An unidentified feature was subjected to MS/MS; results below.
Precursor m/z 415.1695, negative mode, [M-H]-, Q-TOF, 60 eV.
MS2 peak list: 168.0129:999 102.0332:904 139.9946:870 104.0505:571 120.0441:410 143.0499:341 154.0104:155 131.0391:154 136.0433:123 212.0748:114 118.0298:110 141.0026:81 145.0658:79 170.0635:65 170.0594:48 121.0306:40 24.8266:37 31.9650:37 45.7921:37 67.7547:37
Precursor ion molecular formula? C22H27N2O4S-
Note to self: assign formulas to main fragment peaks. 168.0129 C7H6NO2S-, 154.0104 C7H6O2S-, 139.9946 C6H4O2S-, 104.0505 C7H6N-, 102.0332 C7H4N-
Calculated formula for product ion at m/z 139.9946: C6H4O2S-
Elemental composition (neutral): C22H28N2O4S
Equivalents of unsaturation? 10
SMILES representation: CCN(CC)S(=O)(=O)c1ccc(CNC(=O)C2(O)CCc3ccccc3C2)cc1
